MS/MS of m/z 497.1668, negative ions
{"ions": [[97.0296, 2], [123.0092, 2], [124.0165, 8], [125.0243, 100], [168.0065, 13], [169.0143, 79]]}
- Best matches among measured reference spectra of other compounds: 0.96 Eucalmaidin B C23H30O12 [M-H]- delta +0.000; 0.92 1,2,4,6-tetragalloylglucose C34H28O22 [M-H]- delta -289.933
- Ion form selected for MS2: [M-H]-
- Uncharged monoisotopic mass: 498.1737
- What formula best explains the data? C23H30O12
- Assign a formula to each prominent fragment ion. 169.0143 C7H5O5-, 168.0065 C7H4O5-, 125.0243 C6H5O3-
- Biosynthetic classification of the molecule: Shikimates and Phenylpropanoids; Phenolic acids (C6-C1); Gallotannins
- Which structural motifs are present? carboxylic acid, ester, phenol, alcohol, glycoside, benzene ring
- Any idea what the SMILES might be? O1C(COC(=O)C2=CCC(C(C)(C)O)CC2)C(O)C(O)C(O)C1Oc1cc(C(=O)O)cc(O)c1O
- Compound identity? cypellocarpin A
- Which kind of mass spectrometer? Orbitrap ID-X
- CE: NCE 60
